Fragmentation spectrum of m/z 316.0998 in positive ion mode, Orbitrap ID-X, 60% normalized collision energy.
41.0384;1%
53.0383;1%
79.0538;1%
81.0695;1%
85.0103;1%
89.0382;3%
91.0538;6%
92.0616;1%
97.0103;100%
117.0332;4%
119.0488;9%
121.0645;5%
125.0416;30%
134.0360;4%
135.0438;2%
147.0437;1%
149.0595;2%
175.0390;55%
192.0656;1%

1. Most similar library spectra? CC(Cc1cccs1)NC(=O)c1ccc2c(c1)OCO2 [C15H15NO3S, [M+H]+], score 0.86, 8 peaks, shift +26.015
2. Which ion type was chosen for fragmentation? [M+H]+
3. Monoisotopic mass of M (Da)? 315.0929
4. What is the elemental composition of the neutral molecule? C17H17NO3S
5. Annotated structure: COc1cccc2cc(C(=O)NC(C)Cc3cccs3)oc12
